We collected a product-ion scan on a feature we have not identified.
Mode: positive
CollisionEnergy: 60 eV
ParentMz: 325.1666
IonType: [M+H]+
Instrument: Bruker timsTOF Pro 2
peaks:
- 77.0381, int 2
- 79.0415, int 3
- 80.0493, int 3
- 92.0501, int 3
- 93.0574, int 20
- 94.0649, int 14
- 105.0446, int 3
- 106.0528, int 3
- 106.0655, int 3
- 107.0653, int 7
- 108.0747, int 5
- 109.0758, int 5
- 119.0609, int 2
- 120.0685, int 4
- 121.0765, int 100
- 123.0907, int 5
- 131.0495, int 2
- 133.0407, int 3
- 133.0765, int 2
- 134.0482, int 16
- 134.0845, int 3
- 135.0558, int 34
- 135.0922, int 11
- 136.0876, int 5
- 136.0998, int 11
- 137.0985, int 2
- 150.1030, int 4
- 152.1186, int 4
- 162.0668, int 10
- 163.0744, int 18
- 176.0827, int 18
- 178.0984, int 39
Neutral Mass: 324.1586
Precursor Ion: C18H21N4O2+
Fragments: 178.0984 C9H12N3O+; 135.0558 C7H7N2O+; 121.0765 C7H9N2+
Formula: C18H20N4O2
Rdbe: 11
Groups: aniline nitrogen; urea; benzene ring; pyridine; furan
Smiles: c1nc(N(C)C)ccc1CNC(=O)NCc1cc2ccccc2o1
